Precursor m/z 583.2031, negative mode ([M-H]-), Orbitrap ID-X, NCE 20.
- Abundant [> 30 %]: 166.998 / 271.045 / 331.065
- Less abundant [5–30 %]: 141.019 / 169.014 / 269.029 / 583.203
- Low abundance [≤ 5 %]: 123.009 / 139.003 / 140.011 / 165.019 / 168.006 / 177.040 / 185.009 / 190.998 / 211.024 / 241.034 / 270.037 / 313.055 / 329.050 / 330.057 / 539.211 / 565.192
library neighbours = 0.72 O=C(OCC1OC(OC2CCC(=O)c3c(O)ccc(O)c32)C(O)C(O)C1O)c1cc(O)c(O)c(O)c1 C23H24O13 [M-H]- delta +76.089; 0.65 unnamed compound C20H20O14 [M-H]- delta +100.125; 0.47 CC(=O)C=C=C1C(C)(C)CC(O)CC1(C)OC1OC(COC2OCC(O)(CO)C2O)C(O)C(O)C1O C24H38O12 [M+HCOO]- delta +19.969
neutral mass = 584.2105
formula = C27H36O14
fragments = 331.065 C13H15O10-; 271.045 C11H11O8-; 269.029 C11H9O8-; 169.014 C7H5O5-; 166.998 C7H3O5-
diagnostic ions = 169.014 = gallate
class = Benzene and substituted derivatives / Benzoic acids and derivatives
smiles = OC(C)(C)C=C1C(=O)C(C)(C)C(=O)C(C)(C)C1(O)OC1OC(COC(=O)c2cc(O)c(O)c(O)c2)C(O)C(O)C1O
